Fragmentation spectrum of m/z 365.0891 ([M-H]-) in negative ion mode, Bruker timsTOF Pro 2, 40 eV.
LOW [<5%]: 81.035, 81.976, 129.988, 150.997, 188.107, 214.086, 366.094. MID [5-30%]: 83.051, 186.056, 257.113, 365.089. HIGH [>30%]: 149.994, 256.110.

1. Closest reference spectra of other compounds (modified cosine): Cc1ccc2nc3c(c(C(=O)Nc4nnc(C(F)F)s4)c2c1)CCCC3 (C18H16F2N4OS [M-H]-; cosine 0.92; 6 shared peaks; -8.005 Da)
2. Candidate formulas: C16H16F2N4O2S (+0.5 ppm), C11H17ClF2N8S (+2.8 ppm), C13H26ClF2O3PS (-9.0 ppm), C10H17Cl2FN10 (-9.6 ppm); 137 CHNOPSFCl formulas within 10 ppm
3. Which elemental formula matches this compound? C16H16F2N4O2S
4. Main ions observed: 186.056 C11H8NO2-; 149.994 C3H2F2N3S-; 129.988 C3HFN3S-; 83.051 C5H7O-; 81.035 C5H5O-
5. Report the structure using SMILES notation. O=C(Nc1nnc(C(F)F)s1)C(c1ccccc1)N1CCCCC1=O
